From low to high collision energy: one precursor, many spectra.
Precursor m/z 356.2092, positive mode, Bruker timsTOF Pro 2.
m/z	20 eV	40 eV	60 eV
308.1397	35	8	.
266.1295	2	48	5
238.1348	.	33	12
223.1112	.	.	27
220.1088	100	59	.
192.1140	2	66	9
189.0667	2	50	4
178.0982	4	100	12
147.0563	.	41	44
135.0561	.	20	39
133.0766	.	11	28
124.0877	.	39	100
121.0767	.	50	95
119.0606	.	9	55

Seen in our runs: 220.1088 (C11H14N3O2+) tops the low-energy scan, 124.0877 (C6H10N3+) tops the high-energy scan.
ADDUCT	[M+H]+
FRAGMENTS	308.1397 C18H18N3O2+; 266.1295 C16H16N3O+; 238.1348 C15H16N3+; 220.1088 C11H14N3O2+; 192.1140 C10H14N3O+; 189.0667 C10H9N2O2+; 178.0982 C9H12N3O+; 147.0563 C8H7N2O+
FORMULA	C19H25N5O2
SMILES	Cc1cc(CN)cc(NC(=O)C2CCC(=O)N(C)C2c2cnn(C)c2)c1
